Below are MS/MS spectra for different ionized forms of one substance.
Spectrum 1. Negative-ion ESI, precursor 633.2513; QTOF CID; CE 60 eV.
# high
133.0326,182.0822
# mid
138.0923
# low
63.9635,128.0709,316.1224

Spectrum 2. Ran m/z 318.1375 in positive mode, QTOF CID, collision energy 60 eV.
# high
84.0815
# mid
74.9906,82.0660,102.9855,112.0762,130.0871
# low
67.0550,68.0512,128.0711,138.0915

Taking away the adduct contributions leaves 317.1293 from 633.2513 as [2M-H]-; 317.1302 from 318.1375 as [M+H]+.
Give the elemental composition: C14H23NO5S. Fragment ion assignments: from the [M+H]+ precursor, 112.0762 C6H10NO+, 102.9855 C3H3O2S+, 84.0815 C5H10N+, 82.0660 C5H8N+, 74.9906 C2H3OS+. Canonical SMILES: CC1(C(=O)O)CCN(C(=O)CCS(=O)(=O)C2CCCC2)C1.
